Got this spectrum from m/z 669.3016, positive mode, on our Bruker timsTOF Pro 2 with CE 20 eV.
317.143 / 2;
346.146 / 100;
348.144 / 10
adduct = [2M+Na]+
formula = C17H25NO3S
fragments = 346.146 C17H25NNaO3S+
